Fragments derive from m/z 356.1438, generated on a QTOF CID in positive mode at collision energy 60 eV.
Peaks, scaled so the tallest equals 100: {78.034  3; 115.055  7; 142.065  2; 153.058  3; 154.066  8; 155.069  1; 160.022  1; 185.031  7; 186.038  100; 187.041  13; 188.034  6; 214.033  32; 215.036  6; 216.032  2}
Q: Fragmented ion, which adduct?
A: [M+H]+
Q: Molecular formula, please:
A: C19H21N3O2S
Q: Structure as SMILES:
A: CN(CC(=O)N1CCCC1)C(=O)c1ccc(Sc2ccccn2)cc1
